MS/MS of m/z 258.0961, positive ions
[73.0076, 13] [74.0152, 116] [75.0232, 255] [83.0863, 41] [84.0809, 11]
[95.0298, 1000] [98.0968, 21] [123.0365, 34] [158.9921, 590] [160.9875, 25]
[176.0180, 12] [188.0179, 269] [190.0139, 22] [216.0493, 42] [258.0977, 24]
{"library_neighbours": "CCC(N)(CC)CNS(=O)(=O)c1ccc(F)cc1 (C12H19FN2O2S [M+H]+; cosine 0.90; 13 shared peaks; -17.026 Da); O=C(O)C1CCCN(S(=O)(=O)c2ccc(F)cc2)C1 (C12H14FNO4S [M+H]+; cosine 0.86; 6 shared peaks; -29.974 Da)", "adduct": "[M+H-NH3]+", "candidate_formulas": "C12H19FN2O2S (+0.9 ppm), C20H15F (-1.5 ppm), C15H18N2OS (+5.1 ppm); 26 CHNOPSFCl formulas within 10 ppm", "formula": "C12H19FN2O2S", "fragments": "188.0179 C7H7FNO2S+, 158.9921 C6H4FO2S+, 95.0298 C6H4F+, 83.0863 C6H11+, 75.0232 C6H3+, 74.0152 C6H2+", "groups": "primary amine; sulfonamide; benzene ring; aryl fluoride", "smiles": "CCC(N)(CC)CNS(=O)(=O)c1cccc(F)c1", "name": "N-(2-amino-2-ethylbutyl)-3-fluorobenzene-1-sulfonamide", "instrument": "Bruker timsTOF Pro 2", "collision_energy": "stepped 20/40/60 eV", "ccs": "154.8"}
